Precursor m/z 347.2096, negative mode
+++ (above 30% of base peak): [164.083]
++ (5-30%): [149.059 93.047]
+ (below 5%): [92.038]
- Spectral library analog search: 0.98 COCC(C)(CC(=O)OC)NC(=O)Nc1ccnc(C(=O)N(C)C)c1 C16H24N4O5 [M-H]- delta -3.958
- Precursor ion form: [M-H]-
- Candidate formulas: C18H28N4O3 (+2.1 ppm), C16H33N2O4P (-2.6 ppm), C13H26F2N8O (-8.3 ppm); 22 CHNOPSFCl formulas within 10 ppm
- What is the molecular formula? C18H28N4O3
- Count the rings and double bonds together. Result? 7
- Molecule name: N,N-dimethyl-4-[({[2-(propan-2-yl)oxan-3-yl]methyl}carbamoyl)amino]pyridine-2-carboxamide
- Give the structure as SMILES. CC(C)C1OCCCC1CNC(=O)Nc1ccnc(C(=O)N(C)C)c1
- Instrument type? Bruker timsTOF Pro 2
- Collision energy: 40 eV
- CCS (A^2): 198.1
